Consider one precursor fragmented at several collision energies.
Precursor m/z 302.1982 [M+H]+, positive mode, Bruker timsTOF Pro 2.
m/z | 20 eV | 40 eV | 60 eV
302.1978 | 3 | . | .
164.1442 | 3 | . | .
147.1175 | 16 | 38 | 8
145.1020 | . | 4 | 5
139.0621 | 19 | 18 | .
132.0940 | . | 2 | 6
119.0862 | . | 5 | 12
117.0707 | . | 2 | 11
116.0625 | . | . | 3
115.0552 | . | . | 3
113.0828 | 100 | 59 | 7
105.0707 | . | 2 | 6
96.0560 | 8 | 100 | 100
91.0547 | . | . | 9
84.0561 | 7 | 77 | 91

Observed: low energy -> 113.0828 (C4H9N4+) base peak; high energy -> 96.0560 (C4H6N3+) base peak.
Question: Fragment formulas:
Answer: 147.1175 C11H15+, 139.0621 C5H7N4O+, 119.0862 C9H11+, 117.0707 C9H9+, 113.0828 C4H9N4+, 96.0560 C4H6N3+, 84.0561 C3H6N3+
Question: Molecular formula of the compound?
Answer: C16H23N5O
Question: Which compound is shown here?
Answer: 3-[(1-methyl-1H-1,2,4-triazol-5-yl)methyl]-1-[2-(2,4,6-trimethylphenyl)ethyl]urea
Question: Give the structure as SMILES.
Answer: Cc1cc(C)c(CCNC(=O)NCc2ncnn2C)c(C)c1
